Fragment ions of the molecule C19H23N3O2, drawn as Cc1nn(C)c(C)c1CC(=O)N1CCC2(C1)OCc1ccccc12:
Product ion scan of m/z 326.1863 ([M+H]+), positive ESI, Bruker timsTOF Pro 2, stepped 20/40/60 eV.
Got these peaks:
82.066,3[C5H8N+] 123.092,100[C7H11N2+] 129.071,4[C10H9+] 131.086,2[C10H11+] 151.087,6[C8H11N2O+] 158.097,9[C11H12N+]
176.108,9[C11H14NO+] 326.187,83[C19H24N3O2+]
Collision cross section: 186.9
